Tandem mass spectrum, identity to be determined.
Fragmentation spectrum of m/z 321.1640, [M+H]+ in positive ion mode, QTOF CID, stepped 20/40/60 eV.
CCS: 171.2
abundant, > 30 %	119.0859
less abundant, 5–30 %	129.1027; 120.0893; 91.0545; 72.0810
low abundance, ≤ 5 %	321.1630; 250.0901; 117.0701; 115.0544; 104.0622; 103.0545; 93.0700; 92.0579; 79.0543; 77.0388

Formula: C17H24N2O2S
Name: 2-{[(2,5-dimethylphenyl)methyl]sulfanyl}-N-[2-oxo-2-(pyrrolidin-1-yl)ethyl]acetamide
Smiles: c1(C)ccc(C)c(CSCC(=O)NCC(=O)N2CCCC2)c1
